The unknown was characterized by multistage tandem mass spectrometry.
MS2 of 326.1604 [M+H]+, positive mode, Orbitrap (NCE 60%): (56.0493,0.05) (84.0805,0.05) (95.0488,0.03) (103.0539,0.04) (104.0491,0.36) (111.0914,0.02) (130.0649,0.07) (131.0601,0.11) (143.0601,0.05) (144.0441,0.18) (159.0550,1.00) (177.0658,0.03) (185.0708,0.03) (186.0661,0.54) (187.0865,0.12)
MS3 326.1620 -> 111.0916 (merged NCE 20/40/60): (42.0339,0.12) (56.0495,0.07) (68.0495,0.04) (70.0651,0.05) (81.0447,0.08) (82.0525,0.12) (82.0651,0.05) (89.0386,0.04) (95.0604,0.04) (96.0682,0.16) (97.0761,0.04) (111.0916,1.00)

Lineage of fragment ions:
C17H20N5O2+ -(C11H9N3O2)-> C6H11N2+
Formula	C17H19N5O2
Smiles	Cc1ccc(-n2cnnc2)c(C(=O)N2CCN(C3CC3)C(=O)C2)c1
